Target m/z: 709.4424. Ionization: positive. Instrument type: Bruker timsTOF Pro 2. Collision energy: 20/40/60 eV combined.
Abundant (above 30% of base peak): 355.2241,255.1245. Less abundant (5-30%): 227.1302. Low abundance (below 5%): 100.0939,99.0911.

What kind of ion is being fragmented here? [2M+H]+
Monoisotopic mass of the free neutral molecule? 354.2168
Molecular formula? C19H26N6O
What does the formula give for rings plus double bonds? 10
Propose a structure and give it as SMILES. CN1CCN(Cc2ccc(C(=O)Nc3nnc(C4CC4)n3C)cc2)CC1
